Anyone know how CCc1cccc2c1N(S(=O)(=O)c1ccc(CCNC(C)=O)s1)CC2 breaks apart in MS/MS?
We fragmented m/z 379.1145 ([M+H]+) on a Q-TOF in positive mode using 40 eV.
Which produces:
118.066 / 24 (C8H8N+), 132.081 / 255 (C9H10N+), 146.097 / 101 (C10H12N+), 147.105 / 999 (C10H13N+), 162.092 / 27
Ion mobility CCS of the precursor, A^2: 190.8
